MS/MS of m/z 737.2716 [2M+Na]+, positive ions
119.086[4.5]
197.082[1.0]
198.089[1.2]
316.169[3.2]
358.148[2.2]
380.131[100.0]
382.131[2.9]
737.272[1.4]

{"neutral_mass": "357.1399", "formula": "C20H23NO3S", "precursor_ion": "C40H46N2NaO6S2+", "smiles": "Cc1ccc(C)c(CS(=O)(=O)CC(=O)N2CCc3ccccc3C2)c1", "instrument": "Bruker timsTOF Pro 2", "collision_energy": "stepped 20/40/60 eV", "ccs": "266.8"}
